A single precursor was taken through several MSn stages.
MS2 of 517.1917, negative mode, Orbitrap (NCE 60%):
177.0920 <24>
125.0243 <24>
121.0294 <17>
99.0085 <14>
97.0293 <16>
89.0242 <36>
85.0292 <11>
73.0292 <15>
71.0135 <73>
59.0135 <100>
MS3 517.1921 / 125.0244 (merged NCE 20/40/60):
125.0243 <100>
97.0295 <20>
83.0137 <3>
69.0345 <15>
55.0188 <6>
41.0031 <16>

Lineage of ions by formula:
C23H33O13-, minus C17H28O10 gives C6H5O3-
{"adduct": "[M+HCOO]-", "formula": "C22H32O11", "smiles": "CC(C)=CCc1cc(OC2OC(COC3OCC(O)(CO)C3O)C(O)C(O)C2O)ccc1O"}
